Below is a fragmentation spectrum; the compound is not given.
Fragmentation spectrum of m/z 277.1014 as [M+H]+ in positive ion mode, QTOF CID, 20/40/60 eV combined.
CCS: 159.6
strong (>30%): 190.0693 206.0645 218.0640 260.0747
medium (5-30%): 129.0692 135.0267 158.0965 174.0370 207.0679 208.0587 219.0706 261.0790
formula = C14H16N2O2S
smiles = CCc1sc(=O)n(CCC(N)=O)c1-c1ccccc1
